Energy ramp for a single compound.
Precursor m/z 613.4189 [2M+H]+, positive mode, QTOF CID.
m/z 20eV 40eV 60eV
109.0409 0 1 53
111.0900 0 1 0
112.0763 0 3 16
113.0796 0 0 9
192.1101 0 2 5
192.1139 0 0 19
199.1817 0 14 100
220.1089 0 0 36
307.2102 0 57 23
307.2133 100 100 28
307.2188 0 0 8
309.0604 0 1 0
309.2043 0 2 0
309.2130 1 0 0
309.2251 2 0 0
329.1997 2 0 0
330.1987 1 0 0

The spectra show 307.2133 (C16H27N4O2+) as the strongest signal at low energy, with 199.1817 (C11H23N2O+) taking its place at high energy.
Fragments: 307.2133 C16H27N4O2+, 199.1817 C11H23N2O+, 192.1139 C10H14N3O+, 112.0763 C6H10NO+, 109.0409 C5H5N2O+
Formula: C16H26N4O2
Smiles: Cc1nc(C(=O)N2CCC(C(=O)NC(C)C(C)C)CC2)c[nH]1
